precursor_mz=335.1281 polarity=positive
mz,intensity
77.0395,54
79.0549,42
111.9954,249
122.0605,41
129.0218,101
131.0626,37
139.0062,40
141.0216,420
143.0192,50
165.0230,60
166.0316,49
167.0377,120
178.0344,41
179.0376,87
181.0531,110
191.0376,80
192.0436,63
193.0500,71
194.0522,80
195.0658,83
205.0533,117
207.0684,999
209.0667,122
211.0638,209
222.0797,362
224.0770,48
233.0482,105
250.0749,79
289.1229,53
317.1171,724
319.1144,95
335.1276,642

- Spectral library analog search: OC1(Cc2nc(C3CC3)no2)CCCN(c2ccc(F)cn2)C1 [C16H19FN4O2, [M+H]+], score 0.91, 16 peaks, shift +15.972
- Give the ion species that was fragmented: [M+H]+
- Chemical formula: C16H19ClN4O2
- Can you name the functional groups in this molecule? alcohol; pyridine; piperidine; aryl chloride
- SMILES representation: OC1(Cc2nc(C3CC3)no2)CCCN(c2ccc(Cl)cn2)C1
- MS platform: Bruker timsTOF Pro 2
- CE: stepped 20/40/60 eV
